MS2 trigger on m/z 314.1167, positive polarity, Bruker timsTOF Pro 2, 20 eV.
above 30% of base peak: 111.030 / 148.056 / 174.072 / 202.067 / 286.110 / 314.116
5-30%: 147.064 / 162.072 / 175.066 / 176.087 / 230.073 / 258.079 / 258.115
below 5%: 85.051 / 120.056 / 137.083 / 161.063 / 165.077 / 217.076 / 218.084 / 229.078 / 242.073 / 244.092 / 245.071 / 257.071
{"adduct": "[M+H]+", "neutral_mass": "313.1087", "formula": "C14H12FN7O", "smiles": "O=C(Nc1nnc[nH]1)c1nnn(-c2ccc(F)cc2)c1C1CC1"}
